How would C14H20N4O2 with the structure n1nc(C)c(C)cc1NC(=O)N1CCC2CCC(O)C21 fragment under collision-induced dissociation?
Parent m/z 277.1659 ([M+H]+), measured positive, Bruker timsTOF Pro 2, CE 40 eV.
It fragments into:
(81.0699 109)
(93.0702 124)
(109.0651 122)
(126.0917 286)
(128.1074 99)
(136.0762 113)
(150.0668 999)
(154.0868 134)
CCS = 163.1
